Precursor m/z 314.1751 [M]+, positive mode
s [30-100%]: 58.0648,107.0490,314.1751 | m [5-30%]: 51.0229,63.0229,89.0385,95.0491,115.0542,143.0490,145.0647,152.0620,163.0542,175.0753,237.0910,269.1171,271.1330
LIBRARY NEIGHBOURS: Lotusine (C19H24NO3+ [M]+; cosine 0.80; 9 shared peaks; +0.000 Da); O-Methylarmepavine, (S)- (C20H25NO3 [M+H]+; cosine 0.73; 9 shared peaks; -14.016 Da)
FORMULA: C19H24NO3+
PRECURSOR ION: C19H24NO3+
FRAGMENTS: 269.1171 C17H17O3+; 237.0910 C16H13O2+; 163.0542 C13H7+; 115.0542 C9H7+; 107.0490 C7H7O+; 95.0491 C6H7O+; 89.0385 C7H5+; 58.0648 C3H8N+
NAME: Magnocurarine
SMILES: COc1cc2c(cc1O)C(Cc1ccc(O)cc1)[N+](C)(C)CC2
INSTRUMENT: Orbitrap ID-X, MSn scans merged into one pseudo-MS2
COLLISION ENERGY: merged NCE 20/40/45/60
